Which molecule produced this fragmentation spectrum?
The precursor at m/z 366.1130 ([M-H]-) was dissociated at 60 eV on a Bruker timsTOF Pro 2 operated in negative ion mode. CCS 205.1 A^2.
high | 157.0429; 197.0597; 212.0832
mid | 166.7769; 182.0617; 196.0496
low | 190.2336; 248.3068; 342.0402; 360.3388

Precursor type [M-H]-; M(neutral) = 366.1130 + 1.0073 = 367.1203 Da.
100 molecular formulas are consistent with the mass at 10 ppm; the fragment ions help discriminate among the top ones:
C12H17F4N7S +0.1 ppm, 90%
C16H21N3O5S +0.2 ppm, 90%
C14H15F2N7O3 -0.5 ppm, 90%
C19H18ClN5O +0.8 ppm, 90%
Product-ion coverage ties C19H18ClN5O with C12H17F4N7S; formula assigned as C19H18ClN5O (+0.8 ppm, RDBE 13).
Fragment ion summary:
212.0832 C12H10N3O-, loss of C7H7ClN2
196.0496 C11H6N3O-, loss of C8H11ClN2
Rough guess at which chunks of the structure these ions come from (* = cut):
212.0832 *C(=O)Nc1cc(-c2ccnn2C)ccc1C
Everything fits 5-chloro-2-cyclopropyl-N-[2-methyl-5-(1-methyl-1H-pyrazol-5-yl)phenyl]pyrimidine-4-carboxamide, C19H18ClN5O, SMILES Cc1ccc(-c2ccnn2C)cc1NC(=O)c1nc(C2CC2)ncc1Cl.
